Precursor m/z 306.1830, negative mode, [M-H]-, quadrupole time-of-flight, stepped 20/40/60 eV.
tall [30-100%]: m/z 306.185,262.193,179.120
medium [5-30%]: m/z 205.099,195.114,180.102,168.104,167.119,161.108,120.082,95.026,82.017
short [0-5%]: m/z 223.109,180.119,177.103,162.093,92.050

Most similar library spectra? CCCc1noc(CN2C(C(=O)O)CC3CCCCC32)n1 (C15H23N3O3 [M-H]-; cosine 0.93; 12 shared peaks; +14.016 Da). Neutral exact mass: 307.1896. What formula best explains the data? C16H25N3O3. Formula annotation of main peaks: 262.193 C15H24N3O-, 180.102 C10H14NO2-, 179.120 C10H15N2O-, 177.103 C10H13N2O-, 168.104 C9H14NO2-, 120.082 C8H10N-, 95.026 C4H3N2O-, 82.017 C3H2N2O-. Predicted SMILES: CC(C)Cc1noc(CN2C(C(=O)O)CC3CCCCC32)n1. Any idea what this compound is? 1-{[3-(2-methylpropyl)-1,2,4-oxadiazol-5-yl]methyl}-octahydro-1H-indole-2-carboxylic acid.
